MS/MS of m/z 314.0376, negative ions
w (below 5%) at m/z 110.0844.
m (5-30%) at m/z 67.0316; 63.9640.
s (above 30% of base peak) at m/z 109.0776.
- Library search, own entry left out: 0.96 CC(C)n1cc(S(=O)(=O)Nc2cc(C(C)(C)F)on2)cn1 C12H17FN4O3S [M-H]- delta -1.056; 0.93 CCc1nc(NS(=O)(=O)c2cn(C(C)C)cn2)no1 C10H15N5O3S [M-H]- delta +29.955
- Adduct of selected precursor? [M-H]-
- Deduce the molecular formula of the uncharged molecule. C12H14ClN3O3S
- What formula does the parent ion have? C12H13ClN3O3S-
- Note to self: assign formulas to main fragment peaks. 109.0776 C6H9N2-; 67.0316 C3H3N2-; 63.9640 O2S-
- Please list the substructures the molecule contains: phenol, aniline nitrogen, sulfonamide, benzene ring, imidazole, aryl chloride
- Structure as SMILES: CC(C)n1cnc(S(=O)(=O)Nc2c(O)cccc2Cl)c1
- MS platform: Bruker timsTOF Pro 2
- Energy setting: 60 eV
- Collision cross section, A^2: 167.8
